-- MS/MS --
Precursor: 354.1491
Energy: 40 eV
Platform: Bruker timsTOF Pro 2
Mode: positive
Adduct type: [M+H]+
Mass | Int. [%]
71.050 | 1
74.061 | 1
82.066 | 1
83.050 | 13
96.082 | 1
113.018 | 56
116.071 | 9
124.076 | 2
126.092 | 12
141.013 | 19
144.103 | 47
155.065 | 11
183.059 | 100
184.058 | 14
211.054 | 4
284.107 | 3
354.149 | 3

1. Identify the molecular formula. C16H23N3O4S
2. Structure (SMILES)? CC(C)C(=O)Nc1nc(CC(=O)N2CCOCC23CCOC3)cs1
